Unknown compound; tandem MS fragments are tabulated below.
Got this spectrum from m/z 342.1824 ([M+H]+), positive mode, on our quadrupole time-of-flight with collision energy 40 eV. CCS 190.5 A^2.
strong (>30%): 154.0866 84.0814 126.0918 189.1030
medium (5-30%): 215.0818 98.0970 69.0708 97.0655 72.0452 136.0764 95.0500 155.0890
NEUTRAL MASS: 341.1739
FRAGMENTS: 215.0818 C12H11N2O2+; 189.1030 C11H13N2O+; 154.0866 C8H12NO2+; 126.0918 C7H12NO+; 98.0970 C6H12N+; 97.0655 C6H9O+; 84.0814 C5H10N+; 69.0708 C5H9+
FORMULA: C19H23N3O3
RDBE: 10
GROUPS: amide; lactam; benzene ring
SMILES: C(=O)(Nc1cccc(-c2nc(C)c(C)o2)c1)C1CCCCN(C)C1=O
